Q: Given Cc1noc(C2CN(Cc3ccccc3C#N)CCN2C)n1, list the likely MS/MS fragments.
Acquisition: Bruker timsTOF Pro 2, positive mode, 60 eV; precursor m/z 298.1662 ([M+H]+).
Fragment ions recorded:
S 30-100%:
83.0606, 98.0842, 116.0499
M 5-30%:
89.0384, 97.0762, 198.1040
W 0-5%:
82.0661, 142.0647, 144.0809, 156.0698, 171.0946, 199.1082
